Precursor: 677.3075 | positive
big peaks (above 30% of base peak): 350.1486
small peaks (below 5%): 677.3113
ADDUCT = [2M+Na]+
FORMULA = C18H21N3O3
FRAGMENTS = 350.1486 C18H21N3NaO3+
RDBE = 10
INSTRUMENT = Bruker timsTOF Pro 2
COLLISION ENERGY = 20/40/60 eV combined
CCS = 251.0
